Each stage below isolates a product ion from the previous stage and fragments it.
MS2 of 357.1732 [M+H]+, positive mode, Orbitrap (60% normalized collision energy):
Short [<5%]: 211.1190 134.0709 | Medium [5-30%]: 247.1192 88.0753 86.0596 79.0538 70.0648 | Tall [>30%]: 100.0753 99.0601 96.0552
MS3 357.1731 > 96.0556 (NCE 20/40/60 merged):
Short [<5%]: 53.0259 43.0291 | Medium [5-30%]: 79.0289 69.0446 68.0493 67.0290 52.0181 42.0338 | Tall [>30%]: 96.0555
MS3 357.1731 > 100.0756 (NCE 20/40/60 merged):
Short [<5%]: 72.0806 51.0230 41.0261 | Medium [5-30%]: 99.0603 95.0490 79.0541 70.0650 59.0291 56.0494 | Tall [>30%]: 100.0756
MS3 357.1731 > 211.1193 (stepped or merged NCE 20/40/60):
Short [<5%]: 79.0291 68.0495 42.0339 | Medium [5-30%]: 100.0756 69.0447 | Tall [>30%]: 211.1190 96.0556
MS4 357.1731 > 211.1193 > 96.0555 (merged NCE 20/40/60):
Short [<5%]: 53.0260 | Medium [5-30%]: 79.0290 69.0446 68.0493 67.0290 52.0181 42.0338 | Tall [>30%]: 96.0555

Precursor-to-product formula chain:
C16H23F2N4O3+ -(C12H17F2NO3)-> C4H6N3+
C16H23F2N4O3+ -(C11H13F2N3O2)-> C5H10NO+
C16H23F2N4O3+ -(C7H8F2O)-> C9H15N4O2+ -(C5H9NO2)-> C4H6N3+
1. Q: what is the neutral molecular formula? C16H22F2N4O3
2. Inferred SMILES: O=C(Nc1ccn(CC(=O)N2CCOCC2)n1)C1CCC(F)(F)CC1
